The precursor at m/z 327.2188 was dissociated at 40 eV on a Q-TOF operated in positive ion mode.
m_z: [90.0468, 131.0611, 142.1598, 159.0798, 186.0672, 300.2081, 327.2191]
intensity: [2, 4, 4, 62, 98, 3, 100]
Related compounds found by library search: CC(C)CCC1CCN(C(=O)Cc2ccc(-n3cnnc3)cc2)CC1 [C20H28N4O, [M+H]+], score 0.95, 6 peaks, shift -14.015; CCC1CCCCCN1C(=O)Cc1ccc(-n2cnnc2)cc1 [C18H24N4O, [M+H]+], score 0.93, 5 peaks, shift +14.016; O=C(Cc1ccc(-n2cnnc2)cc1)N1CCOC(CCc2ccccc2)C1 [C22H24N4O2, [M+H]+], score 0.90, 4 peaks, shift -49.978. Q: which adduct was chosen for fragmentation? [M+H]+. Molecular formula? C19H26N4O. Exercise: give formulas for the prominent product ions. 186.0672 C10H8N3O+, 159.0798 C11H11O+, 142.1598 C9H20N+. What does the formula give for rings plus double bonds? 9. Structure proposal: CC(C)C1CCCN(C(=O)Cc2ccc(-n3cnnc3)cc2)CC1.
